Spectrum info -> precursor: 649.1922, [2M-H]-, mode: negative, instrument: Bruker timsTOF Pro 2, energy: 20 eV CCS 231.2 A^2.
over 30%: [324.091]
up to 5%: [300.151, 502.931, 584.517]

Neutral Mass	325.0984
Formula	C15H19NO5S
Fragments	324.091 C15H18NO5S-
